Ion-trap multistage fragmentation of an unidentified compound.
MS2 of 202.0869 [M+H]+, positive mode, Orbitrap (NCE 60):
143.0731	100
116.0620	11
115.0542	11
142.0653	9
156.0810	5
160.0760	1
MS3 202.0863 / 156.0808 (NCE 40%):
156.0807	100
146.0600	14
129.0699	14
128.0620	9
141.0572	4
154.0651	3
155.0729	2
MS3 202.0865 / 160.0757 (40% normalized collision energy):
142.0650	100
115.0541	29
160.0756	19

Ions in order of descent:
C12H12NO2+, minus CH2O2 gives C11H10N+
C12H12NO2+, minus C2H2O gives C10H10NO+
1. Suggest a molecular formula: C12H11NO2
2. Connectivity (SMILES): O=C(O)CCc1cncc2ccccc12
